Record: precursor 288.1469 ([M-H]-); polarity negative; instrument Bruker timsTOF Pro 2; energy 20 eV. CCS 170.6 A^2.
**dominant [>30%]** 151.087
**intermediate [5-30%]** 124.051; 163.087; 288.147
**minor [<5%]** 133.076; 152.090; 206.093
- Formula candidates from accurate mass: C14H19N5O2 (+1.0 ppm), C14H27NOS2 (+2.7 ppm), C11H23ClF3N3 (+3.2 ppm), C12H24N3O3P (-4.7 ppm), C12H18F3N5 (+9.5 ppm); 12 CHNOPSFCl formulas within 10 ppm
- What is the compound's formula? C14H19N5O2
- Give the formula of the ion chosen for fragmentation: C14H18N5O2-
- What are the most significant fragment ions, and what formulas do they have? 163.087 C9H11N2O-, 151.087 C8H11N2O-, 124.051 C5H6N3O-
- Assigned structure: Cn1nccc1C(=O)NCC1CCCOC1c1cn[nH]c1
